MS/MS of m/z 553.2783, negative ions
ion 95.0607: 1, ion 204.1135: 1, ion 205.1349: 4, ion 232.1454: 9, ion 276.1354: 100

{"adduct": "[2M-H]-", "formula": "C14H19N3O3", "fragments": "276.1354 C14H18N3O3-, 232.1454 C13H18N3O-, 205.1349 C12H17N2O-", "smiles": "CCn1cc(C(=O)N2CCC3(CC2)CC3C(=O)O)cn1", "instrument": "Bruker timsTOF Pro 2", "collision_energy": "40 eV", "ccs": "226.0"}
